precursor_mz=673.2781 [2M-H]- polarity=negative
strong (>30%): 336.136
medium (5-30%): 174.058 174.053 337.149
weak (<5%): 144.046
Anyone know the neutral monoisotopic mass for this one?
337.1426
Which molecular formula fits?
C19H19N3O3
Annotated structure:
CC(NC(=O)C1CC1c1cccnc1)c1ccc2c(c1)NC(=O)CO2
MS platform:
Bruker timsTOF Pro 2
Which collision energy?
stepped 20/40/60 eV
CCS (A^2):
243.3
